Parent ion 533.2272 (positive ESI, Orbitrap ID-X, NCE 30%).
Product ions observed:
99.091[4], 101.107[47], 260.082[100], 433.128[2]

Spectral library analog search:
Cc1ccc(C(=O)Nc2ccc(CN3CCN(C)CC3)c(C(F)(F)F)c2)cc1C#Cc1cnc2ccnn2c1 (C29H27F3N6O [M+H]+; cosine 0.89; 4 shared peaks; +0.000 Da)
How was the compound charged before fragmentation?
[M+H]+
Which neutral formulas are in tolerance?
C29H27F3N6O (+0.1 ppm), C24H37ClN2O9 (+2.2 ppm), C29H38FO4PS (-2.5 ppm), C36H30F2O2 (-2.7 ppm); 200 CHNOPSFCl formulas within 5 ppm
Which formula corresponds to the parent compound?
C29H27F3N6O
Can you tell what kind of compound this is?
Benzene and substituted derivatives / Anilides
Resolved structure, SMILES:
Cc1ccc(C(=O)Nc2ccc(CN3CCN(C)CC3)c(C(F)(F)F)c2)cc1C#Cc1cnc2cccnn12
Best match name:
Ponatinib
